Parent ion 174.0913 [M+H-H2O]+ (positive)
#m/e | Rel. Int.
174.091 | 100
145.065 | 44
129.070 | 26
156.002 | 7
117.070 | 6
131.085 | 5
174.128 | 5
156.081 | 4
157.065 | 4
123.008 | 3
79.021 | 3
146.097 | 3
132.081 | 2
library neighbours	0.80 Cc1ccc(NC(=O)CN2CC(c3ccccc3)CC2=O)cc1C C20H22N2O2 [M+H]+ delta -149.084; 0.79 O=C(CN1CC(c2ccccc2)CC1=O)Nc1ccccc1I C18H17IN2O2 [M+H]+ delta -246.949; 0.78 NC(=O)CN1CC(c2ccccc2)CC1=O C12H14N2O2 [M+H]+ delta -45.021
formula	C11H13NO2
precursor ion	C11H12NO+
smiles	O=C(O)C1CNCC1c1ccccc1
name	(3S,4R)-4-phenylpyrrolidine-3-carboxylic acid
instrument	Orbitrap ID-X
collision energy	NCE 20
